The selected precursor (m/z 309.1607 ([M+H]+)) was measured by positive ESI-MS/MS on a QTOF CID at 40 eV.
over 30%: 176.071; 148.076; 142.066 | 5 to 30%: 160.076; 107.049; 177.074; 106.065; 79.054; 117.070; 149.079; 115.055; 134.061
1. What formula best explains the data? C19H20N2O2
2. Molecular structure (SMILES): N1(C(=O)c2ccc(C)c(NC(C)=O)c2)CCc2ccccc2C1
3. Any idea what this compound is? N-[2-methyl-5-(1,2,3,4-tetrahydroisoquinoline-2-carbonyl)phenyl]acetamide
